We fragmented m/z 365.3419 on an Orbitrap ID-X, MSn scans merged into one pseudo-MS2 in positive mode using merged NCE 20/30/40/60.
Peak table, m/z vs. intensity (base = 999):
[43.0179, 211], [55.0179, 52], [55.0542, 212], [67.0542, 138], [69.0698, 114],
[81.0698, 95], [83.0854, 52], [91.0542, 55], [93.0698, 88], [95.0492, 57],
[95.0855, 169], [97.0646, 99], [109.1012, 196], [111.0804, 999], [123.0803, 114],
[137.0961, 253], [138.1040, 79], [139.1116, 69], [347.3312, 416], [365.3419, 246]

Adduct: [M+H]+
Monoisotopic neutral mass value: 364.3341
Formula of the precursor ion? C24H45O2+
Fragment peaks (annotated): 347.3312 C24H43O+; 137.0961 C9H13O+; 111.0804 C7H11O+; 109.1012 C8H13+; 95.0855 C7H11+; 67.0542 C5H7+; 55.0542 C4H7+; 43.0179 C2H3O+
Determine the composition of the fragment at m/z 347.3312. C24H43O+
Losses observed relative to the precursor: H2O (water) to 347.3312
Peaks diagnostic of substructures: 69.0698 = prenyl cation
Formula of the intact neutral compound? C24H44O2
RDB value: 3
What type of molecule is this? Fatty alcohols
Which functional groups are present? ketone, alcohol, long alkyl chain
Assigned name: tCFA15
Elucidated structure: C(CCCCCCCCCCCCCCO)C1=C(C)C(=O)CCC1(C)C
